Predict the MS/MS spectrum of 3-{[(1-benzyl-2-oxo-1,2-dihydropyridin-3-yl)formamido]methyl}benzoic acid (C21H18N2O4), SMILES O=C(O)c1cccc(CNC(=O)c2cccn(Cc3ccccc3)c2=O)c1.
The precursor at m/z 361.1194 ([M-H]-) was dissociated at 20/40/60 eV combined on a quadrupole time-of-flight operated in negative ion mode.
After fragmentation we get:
strong (>30%): 361.1187
medium (5-30%): 182.0606 184.0765 227.0828 315.1139
weak (<5%): 94.0296 226.0724 226.0772
Ion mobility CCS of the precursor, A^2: 197.8
